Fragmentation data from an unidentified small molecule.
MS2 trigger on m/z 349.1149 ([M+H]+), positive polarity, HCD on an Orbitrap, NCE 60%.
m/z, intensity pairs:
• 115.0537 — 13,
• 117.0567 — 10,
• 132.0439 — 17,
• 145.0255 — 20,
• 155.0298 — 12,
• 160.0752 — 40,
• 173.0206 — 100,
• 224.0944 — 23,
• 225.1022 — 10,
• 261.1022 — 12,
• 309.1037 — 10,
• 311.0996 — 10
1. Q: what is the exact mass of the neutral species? 348.1086
2. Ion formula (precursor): C18H16F3N2O2+
3. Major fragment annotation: 224.0944 C14H12N2O+; 173.0206 C8H4F3O+; 160.0752 C10H10NO+
4. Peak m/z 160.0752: C10H10NO+
5. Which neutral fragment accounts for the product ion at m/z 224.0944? C4H4F3O
6. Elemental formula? C18H15F3N2O2
7. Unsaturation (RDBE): 11
8. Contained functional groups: amide, lactam, benzene ring, trifluoromethyl
9. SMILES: O=C(Nc1cccc(N2CCCC2=O)c1)c1ccc(C(F)(F)F)cc1
